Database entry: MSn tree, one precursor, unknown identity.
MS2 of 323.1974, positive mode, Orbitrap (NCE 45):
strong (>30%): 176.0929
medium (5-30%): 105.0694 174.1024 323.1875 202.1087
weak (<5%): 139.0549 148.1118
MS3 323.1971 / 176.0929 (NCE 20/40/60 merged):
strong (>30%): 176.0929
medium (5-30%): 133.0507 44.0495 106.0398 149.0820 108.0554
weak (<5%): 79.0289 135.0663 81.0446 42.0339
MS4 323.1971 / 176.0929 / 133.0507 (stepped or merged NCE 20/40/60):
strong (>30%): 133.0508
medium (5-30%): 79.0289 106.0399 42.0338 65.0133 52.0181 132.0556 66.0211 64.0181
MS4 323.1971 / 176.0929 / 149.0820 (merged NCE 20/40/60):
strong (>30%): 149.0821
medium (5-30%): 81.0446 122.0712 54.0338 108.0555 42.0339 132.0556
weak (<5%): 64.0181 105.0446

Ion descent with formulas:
C18H23N6+, minus C10H13N gives C8H10N5+, minus C2H5N gives C6H5N4+
C18H23N6+, minus C10H13N gives C8H10N5+, minus CHN gives C7H9N4+
Adduct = [M+H]+
Formula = C18H22N6
Smiles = Cn1cnc2c(N3CCN(CCc4ccccc4)CC3)ncnc21
